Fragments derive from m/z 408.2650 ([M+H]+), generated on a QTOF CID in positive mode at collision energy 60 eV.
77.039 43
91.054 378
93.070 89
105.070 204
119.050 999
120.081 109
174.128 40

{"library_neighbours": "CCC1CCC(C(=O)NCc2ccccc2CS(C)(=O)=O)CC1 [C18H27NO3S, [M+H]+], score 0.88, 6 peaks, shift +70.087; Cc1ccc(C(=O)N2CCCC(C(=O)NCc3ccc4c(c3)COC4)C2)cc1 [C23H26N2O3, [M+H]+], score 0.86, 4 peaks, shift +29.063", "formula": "C25H33N3O2", "fragments": "119.050 C8H7O+; 105.070 C8H9+; 91.054 C7H7+", "smiles": "Cc1cccc(C(=O)NC(C(=O)NCc2ccccc2CN2CCCC2)C(C)C)c1"}
